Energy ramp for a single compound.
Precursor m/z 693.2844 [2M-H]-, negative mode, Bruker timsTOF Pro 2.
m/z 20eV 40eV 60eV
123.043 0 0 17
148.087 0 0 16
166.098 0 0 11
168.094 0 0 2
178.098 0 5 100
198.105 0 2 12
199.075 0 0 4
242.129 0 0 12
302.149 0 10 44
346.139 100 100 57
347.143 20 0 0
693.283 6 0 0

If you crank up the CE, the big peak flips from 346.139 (C15H19F3N3O3-) to 178.098 (C9H12N3O-).
FRAGMENTS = 346.139 C15H19F3N3O3-, 302.149 C14H19F3N3O-, 178.098 C9H12N3O-, 166.098 C8H12N3O-, 148.087 C8H10N3-
FORMULA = C15H20F3N3O3
SMILES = CC(C)Cn1cc(C(=O)N2CC(C(=O)O)CC(C(F)(F)F)C2)cn1
NAME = rac-(3R,5S)-1-[1-(2-methylpropyl)-1H-pyrazole-4-carbonyl]-5-(trifluoromethyl)piperidine-3-carboxylic acid
